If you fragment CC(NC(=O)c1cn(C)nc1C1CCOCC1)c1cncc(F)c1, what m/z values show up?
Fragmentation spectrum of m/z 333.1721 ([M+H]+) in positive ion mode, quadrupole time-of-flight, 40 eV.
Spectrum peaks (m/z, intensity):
medium (5-30%) at m/z 192.114	163.087	149.108	149.072	137.108	135.092	133.076	132.069	123.056	121.077	106.066	95.062.
tall (>30%) at m/z 175.088	165.103	147.093	124.056.
Ion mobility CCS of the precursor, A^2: 174.9
